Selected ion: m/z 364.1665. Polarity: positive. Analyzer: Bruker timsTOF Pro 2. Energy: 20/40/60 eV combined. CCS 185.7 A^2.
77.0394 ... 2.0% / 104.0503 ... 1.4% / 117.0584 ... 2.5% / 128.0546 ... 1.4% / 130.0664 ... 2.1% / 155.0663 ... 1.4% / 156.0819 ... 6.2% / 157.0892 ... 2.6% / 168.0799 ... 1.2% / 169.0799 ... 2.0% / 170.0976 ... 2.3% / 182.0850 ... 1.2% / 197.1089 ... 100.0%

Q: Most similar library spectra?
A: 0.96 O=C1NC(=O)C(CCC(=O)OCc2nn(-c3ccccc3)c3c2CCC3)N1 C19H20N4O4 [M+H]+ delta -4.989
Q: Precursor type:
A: [M+H]+
Q: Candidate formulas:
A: C21H21N3O3 (+2.6 ppm), C11H28ClFN5O3P (-2.8 ppm), C17H27ClFNO4 (-5.6 ppm), C15H26FN3O4S (-9.9 ppm); 69 CHNOPSFCl formulas within 10 ppm
Q: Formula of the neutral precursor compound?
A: C21H21N3O3
Q: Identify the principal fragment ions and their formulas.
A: 197.1089 C13H13N2+
Q: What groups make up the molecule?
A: amide; methoxy; benzene ring; pyrazole
Q: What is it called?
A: 3-methoxy-2-({1-phenyl-1H,4H,5H,6H-cyclopenta[c]pyrazol-3-yl}methoxy)benzamide
Q: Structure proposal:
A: COc1cccc(C(N)=O)c1OCc1nn(-c2ccccc2)c2c1CCC2
